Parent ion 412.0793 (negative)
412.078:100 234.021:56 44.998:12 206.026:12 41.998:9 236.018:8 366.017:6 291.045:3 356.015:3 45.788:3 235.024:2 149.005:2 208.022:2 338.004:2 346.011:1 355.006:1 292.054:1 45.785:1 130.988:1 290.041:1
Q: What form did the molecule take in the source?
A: [M-H]-
Q: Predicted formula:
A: C20H19N3O3S2
Q: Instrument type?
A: Orbitrap ID-X
Q: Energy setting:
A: 20% (normalized)
